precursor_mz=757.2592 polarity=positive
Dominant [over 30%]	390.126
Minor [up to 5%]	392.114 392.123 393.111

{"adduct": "[2M+Na]+", "formula": "C20H21N3O2S", "instrument": "Bruker timsTOF Pro 2", "collision_energy": "60 eV", "ccs": "267.5"}
